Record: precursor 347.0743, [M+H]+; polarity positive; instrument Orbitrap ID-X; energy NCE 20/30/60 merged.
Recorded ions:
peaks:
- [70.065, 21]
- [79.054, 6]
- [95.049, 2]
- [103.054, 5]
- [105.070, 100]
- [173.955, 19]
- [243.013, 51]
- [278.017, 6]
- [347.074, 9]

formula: C17H19BrN2O
smiles: CC(c1ccccc1)N1CCC(Oc2ccncc2Br)C1
name: 3-bromo-4-{[1-(1-phenylethyl)pyrrolidin-3-yl]oxy}pyridine
